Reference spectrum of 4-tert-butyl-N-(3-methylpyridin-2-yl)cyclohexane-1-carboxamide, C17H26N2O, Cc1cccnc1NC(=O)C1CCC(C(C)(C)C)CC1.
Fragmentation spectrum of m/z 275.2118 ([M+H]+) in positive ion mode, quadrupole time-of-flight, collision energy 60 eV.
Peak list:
65.039[8] C5H5+
83.086[6] C6H11+
92.050[100] C6H6N+
109.077[76] C6H9N2+
CCS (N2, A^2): 173.6
